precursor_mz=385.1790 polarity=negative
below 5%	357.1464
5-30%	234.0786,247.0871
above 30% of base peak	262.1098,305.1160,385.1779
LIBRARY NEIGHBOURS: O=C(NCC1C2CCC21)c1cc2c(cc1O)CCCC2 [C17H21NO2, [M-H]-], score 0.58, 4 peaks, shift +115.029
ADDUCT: [M-H]-
FORMULA: C22H22N6O
SMILES: O=C(C#CC1CCC1)NCCC1CN(c2ncnc3[nH]ncc23)c2ccccc21
INSTRUMENT: Bruker timsTOF Pro 2
COLLISION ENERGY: 20/40/60 eV combined
CCS: 192.5
